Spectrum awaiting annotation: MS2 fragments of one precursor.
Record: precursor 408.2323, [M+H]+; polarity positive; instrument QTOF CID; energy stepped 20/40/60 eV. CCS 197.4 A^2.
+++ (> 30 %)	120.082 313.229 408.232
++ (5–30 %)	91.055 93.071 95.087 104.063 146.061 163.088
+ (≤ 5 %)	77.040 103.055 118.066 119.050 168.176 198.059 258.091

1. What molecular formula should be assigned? C21H33N3O3S
2. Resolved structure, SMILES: CNS(=O)(=O)Cc1ccc(CNC(=O)NC2CCC3(CCCCC3)CC2)cc1
